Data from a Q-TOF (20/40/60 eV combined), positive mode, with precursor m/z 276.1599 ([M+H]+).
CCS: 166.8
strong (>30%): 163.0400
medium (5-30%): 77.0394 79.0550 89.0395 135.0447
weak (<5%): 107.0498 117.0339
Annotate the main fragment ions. 163.0400 C9H7O3+; 135.0447 C8H7O2+; 107.0498 C7H7O+; 89.0395 C7H5+; 79.0550 C6H7+; 77.0394 C6H5+. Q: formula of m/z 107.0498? C7H7O+. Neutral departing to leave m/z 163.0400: C7H15N. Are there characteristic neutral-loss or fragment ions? 77.0394 = phenyl. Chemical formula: C16H21NO3. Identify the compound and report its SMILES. CC(C)CC1(NC(=O)c2cccc(CC(=O)O)c2)CC1.
